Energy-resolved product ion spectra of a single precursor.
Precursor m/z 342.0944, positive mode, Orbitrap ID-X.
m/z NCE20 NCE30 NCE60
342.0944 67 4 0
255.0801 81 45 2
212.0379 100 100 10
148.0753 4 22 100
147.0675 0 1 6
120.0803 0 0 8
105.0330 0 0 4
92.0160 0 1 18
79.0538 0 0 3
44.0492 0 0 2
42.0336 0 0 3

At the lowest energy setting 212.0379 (C9H10NO3S+) is the base peak; at the highest, 148.0753 (C9H10NO+) is.
- PRECURSOR_TYPE: [M+H]+
- Write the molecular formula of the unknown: C14H19N3O3S2
- Structure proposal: CCSC1=NCCN1C(=O)c1ccc(S(=O)(=O)N(C)C)cc1
